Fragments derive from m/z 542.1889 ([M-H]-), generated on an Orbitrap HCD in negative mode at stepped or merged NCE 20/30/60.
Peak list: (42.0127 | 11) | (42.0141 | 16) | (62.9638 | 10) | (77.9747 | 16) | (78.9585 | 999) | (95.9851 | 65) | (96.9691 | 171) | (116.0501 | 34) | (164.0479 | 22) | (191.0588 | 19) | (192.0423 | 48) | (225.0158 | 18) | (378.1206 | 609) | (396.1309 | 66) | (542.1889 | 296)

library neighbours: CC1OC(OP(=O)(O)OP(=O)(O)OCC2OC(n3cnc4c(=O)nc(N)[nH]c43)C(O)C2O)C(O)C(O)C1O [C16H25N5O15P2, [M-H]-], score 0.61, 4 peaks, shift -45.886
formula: C23H34N3O10P
fragments: 116.0501 C8H6N-; 96.9691 H2O4P-; 95.9851 H3NO3P-; 78.9585 O3P-
rdbe: 9
class: Carboxylic acids and derivatives / Amino acids, peptides, and analogues
np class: Amino acids and Peptides; Small peptides; Dipeptides
name: phosphoramidon
smiles: CC(C)CC(NP(=O)(O)OC1OC(C)C(O)C(O)C1O)C(=O)NC(Cc1c[nH]c2ccccc12)C(=O)O
main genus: Streptomyces
